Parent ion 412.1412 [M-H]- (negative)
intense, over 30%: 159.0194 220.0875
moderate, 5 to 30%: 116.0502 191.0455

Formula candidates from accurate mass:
C23H27NO2S2 (+0.4 ppm), C23H19N5O3 (-0.8 ppm), C20H20FN5O4 (-3.5 ppm), C14H28ClN5O5S (-3.6 ppm), C13H25F5N3O4P (-4.4 ppm); 69 CHNOPSFCl formulas within 5 ppm
Anyone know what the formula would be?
C23H19N5O3
Which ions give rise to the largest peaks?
220.0875 C14H10N3-; 191.0455 C9H7N2O3-; 159.0194 C8H3N2O2-
Hydrogen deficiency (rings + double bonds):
17
What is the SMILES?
COC(=O)Nc1ccc(NC(=O)c2cn(-c3ccccc3)nc2-c2cccnc2)cc1
Instrument:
Orbitrap ID-X
CE:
45% (normalized)
